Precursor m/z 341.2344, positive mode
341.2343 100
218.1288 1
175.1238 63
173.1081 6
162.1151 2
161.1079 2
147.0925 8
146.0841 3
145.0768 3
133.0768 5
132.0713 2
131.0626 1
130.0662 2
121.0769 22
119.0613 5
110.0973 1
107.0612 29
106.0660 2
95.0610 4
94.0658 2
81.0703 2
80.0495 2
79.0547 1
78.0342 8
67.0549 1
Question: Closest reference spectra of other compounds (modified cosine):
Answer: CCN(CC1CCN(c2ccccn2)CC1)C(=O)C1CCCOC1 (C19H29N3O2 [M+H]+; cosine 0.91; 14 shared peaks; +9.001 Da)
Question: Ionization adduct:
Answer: [M+H]+
Question: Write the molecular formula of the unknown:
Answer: C20H28N4O
Question: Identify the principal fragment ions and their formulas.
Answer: 175.1238 C11H15N2+, 121.0769 C7H9N2+, 107.0612 C6H7N2+
Question: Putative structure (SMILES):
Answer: CCN(CC1CCN(c2ccccn2)CC1)C(=O)C1(C#N)CCCC1
Question: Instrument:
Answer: Bruker timsTOF Pro 2
Question: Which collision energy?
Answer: 20/40/60 eV combined
Question: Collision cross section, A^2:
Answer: 181.7
